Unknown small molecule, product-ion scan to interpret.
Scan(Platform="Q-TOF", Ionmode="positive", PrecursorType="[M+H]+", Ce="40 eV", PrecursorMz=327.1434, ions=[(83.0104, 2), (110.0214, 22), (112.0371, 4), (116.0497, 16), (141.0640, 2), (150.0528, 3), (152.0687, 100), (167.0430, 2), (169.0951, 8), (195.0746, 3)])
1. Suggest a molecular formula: C15H17F3N4O
2. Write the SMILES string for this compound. N#Cc1cccc(CNC(=O)NC2CCN(CC(F)(F)F)C2)c1
